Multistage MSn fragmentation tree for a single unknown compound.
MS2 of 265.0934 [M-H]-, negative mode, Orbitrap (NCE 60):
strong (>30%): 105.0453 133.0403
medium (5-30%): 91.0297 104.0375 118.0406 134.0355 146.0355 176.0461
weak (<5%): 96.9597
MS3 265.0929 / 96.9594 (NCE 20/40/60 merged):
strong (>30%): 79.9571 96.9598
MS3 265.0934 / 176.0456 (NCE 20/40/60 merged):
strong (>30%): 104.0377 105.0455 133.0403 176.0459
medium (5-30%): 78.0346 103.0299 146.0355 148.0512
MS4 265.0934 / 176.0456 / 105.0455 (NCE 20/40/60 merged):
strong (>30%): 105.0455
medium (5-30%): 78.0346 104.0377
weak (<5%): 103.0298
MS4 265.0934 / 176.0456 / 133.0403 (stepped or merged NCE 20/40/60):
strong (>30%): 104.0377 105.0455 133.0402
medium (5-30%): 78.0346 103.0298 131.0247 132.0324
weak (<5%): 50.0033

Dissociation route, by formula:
C11H13N4O4-, minus C3H7NO2 gives C8H6N3O2-, minus CHNO gives C7H5N2O-
FORMULA	C11H14N4O4
CLASS	Organoheterocyclic compounds / Pyrrolopyrimidines
SMILES	O=c1nc[nH]c2c(C3NC(CO)C(O)C3O)c[nH]c12
NAME	Forodesine
